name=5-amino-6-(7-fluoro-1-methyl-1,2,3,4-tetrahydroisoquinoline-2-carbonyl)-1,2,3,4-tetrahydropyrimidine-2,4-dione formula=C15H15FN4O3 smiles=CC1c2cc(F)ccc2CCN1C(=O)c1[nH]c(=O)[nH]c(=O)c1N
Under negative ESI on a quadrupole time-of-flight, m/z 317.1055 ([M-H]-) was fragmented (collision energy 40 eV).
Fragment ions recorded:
**MAJOR** 126.032; 83.026 [C3H3N2O-]
**MODERATE** 274.100 [C14H13FN3O2-]; 190.066; 162.071 [C10H9FN-]; 125.022; 81.993
**MINOR** 256.090 [C14H11FN3O-]; 247.091; 247.086; 175.044; 125.027; 108.020 [C4H2N3O-]; 98.013; 82.018; 82.016 [C3H2N2O-]
